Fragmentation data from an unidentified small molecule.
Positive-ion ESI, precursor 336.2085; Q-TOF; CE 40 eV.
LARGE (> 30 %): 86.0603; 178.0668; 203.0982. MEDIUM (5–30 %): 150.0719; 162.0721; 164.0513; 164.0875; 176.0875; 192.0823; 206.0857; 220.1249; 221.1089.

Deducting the [M+H]+ adduct from the precursor gives 336.2085 - 1.0073 = 335.2012 Da.
At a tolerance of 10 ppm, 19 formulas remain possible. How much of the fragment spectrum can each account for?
C18H26FN3O2 +0.9 ppm, 100%
C8H24F3N9O2 +2.1 ppm, 52%
C21H25N3O +4.4 ppm, 61%
C13H29N5O3S +6.3 ppm, 82%
C18H26FN3O2 is favoured by the fragmentation data (+0.9 ppm; RDBE 7).
Observed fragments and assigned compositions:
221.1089 C12H14FN2O+, loss of C6H13NO
203.0982 C12H12FN2+, loss of C6H15NO2
192.0823 C11H11FNO+, loss of C7H16N2O
178.0668 C10H9FNO+, loss of C8H18N2O
164.0875 C10H11FN+, loss of C8H16N2O2
164.0513 C9H7FNO+, loss of C9H20N2O
162.0721 C10H9FN+, loss of C8H18N2O2
150.0719 C9H9FN+, loss of C9H18N2O2
86.0603 C4H8NO+, loss of C14H19FN2O
Fragmentation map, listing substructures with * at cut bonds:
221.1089 *C(=O)c1cc(F)ccc1N1CCN(C)CC1
Confirmed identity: 5-fluoro-N-(4-hydroxycyclohexyl)-2-(4-methylpiperazin-1-yl)benzamide, C18H26FN3O2, CN1CCN(c2ccc(F)cc2C(=O)NC2CCC(O)CC2)CC1
